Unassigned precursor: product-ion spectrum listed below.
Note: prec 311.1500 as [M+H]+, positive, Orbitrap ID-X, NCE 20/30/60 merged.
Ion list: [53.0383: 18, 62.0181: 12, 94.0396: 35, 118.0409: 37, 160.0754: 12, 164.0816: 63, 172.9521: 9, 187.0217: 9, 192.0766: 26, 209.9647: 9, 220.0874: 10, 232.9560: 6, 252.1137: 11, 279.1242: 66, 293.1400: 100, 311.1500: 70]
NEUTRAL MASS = 310.1430
PRECURSOR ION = C17H19N4O2+
FRAGMENTS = 293.1400 C17H17N4O+; 279.1242 C16H15N4O+
NEUTRAL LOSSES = H2O (water) to 293.1400, CH4O (methanol) to 279.1242
FORMULA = C17H18N4O2
RDBE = 11
GROUPS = amide; methoxy; benzene ring; pyrazole; pyrimidine
SMILES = CCc1cc(C(=O)Nc2cc(C)ccc2OC)nc2ccnn12
NAME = 7-ETHYL-N-(2-METHOXY-5-METHYLPHENYL)PYRAZOLO[1,5-A]PYRIMIDINE-5-CARBOXAMIDE
